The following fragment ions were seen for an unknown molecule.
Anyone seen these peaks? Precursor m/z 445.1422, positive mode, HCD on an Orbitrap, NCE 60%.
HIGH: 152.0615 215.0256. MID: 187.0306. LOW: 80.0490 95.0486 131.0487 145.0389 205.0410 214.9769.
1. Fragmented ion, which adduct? [M+H]+
2. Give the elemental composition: C25H21ClN4O2
3. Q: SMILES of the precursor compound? O=C(c1ccc(-c2cccc(Cl)c2)cc1)N1CC(n2cc(COc3ccccc3)nn2)C1
